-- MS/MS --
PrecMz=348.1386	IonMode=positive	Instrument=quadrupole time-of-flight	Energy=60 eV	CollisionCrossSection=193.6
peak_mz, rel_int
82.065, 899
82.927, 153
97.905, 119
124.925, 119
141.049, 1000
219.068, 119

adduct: [M+H]+
neutral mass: 347.1304
formula: C17H21N3O3S
fragments: 82.065 C5H8N+
smiles: CC(NC(=O)c1cccn1C)c1ccc(N2CCCS2(=O)=O)cc1
